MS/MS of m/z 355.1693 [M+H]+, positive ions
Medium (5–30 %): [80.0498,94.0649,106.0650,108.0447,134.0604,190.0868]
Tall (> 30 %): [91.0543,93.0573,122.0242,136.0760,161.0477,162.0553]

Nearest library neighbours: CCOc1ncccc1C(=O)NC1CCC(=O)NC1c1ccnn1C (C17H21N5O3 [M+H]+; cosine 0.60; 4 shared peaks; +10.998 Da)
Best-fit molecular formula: C17H26N2O4S
Fragment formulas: 190.0868 C11H12NO2+; 162.0553 C9H8NO2+; 161.0477 C9H7NO2+; 136.0760 C8H10NO+; 134.0604 C8H8NO+; 106.0650 C7H8N+; 91.0543 C7H7+; 80.0498 C5H6N+
Molecule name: N-[5-(diethylsulfamoyl)-2-ethoxyphenyl]cyclobutanecarboxamide
What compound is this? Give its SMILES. CCOc1ccc(S(=O)(=O)N(CC)CC)cc1NC(=O)C1CCC1
MS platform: Bruker timsTOF Pro 2
CE: 60 eV
Collision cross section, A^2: 185.3
